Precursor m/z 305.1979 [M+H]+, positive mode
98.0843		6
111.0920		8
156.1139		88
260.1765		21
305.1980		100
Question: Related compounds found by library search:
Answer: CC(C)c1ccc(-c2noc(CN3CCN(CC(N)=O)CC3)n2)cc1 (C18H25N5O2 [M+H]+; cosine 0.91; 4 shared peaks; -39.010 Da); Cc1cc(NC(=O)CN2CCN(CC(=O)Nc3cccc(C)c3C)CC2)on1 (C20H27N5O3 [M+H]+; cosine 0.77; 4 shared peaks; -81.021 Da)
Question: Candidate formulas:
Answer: C16H24N4O2 (+2.3 ppm), C15H29ClN2O2 (-3.7 ppm), C11H25ClN8 (+5.1 ppm), C11H24F4N4O (+6.6 ppm); 12 CHNOPSFCl formulas within 10 ppm
Question: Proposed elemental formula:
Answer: C16H24N4O2
Question: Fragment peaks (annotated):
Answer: 260.1765 C15H22N3O+; 156.1139 C7H14N3O+; 111.0920 C6H11N2+; 98.0843 C5H10N2+
Question: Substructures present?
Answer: amide, tertiary amine, benzene ring, piperazine
Question: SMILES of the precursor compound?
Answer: CCc1cccc(NC(=O)CN2CCN(CC(N)=O)CC2)c1
Question: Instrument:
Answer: Bruker timsTOF Pro 2
Question: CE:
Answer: 20 eV
Question: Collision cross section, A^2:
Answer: 180.0
